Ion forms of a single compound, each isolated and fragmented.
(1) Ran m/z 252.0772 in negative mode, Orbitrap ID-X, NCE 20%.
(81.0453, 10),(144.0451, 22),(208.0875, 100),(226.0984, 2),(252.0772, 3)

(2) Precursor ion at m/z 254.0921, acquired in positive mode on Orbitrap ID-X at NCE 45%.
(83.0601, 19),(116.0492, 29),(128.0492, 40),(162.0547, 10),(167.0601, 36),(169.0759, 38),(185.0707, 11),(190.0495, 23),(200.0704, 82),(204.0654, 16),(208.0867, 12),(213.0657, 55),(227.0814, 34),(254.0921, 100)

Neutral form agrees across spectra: 253.0845 from 252.0772 as [M-H]-, 253.0848 from 254.0921 as [M+H]+.
Formula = C14H11N3O2
Fragments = from the [M+H]+ precursor, 208.0867 C13H10N3+, 128.0492 C9H6N+, 83.0601 C4H7N2+
Smiles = Cc1nccn1-c1cc(C(=O)O)c2ccccc2n1
